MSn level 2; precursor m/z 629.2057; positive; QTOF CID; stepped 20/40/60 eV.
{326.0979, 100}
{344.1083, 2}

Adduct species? [2M+Na]+
What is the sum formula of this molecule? C14H16F3NO3
